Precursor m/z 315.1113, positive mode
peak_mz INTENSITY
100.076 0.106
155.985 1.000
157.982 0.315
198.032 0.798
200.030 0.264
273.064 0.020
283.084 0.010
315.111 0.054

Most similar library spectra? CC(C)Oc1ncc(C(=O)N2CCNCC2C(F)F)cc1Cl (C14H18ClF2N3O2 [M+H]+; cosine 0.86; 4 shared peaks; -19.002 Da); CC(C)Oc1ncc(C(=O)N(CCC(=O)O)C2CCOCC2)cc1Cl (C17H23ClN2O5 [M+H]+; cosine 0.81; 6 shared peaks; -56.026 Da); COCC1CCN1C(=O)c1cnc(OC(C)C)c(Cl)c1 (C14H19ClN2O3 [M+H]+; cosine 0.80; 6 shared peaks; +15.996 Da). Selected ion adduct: [M+H]+. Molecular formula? C14H19ClN2O4. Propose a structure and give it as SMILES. COC(=O)CCCNC(=O)c1cnc(OC(C)C)c(Cl)c1. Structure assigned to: methyl 4-{[5-chloro-6-(propan-2-yloxy)pyridin-3-yl]formamido}butanoate. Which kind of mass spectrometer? Bruker timsTOF Pro 2. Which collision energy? 20 eV. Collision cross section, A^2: 177.7.
